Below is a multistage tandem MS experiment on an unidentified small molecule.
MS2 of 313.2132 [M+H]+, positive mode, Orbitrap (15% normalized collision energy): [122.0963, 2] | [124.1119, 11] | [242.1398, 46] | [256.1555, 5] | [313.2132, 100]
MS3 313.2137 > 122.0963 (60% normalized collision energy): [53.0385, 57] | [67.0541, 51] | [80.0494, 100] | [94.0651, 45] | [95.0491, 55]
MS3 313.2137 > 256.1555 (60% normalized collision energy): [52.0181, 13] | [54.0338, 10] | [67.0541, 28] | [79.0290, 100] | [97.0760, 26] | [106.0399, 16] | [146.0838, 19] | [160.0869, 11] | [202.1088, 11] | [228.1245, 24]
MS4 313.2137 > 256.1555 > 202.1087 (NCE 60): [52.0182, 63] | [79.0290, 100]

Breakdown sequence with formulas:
C17H25N6+ -(C9H13N5)-> C8H12N+
C17H25N6+ -(C3H7N)-> C14H18N5+ -(C4H6)-> C10H12N5+
FORMULA	C17H24N6
SMILES	C1CC1N1CCC(Nc2ccc(-n3nc(C)cc3C)nn2)CC1
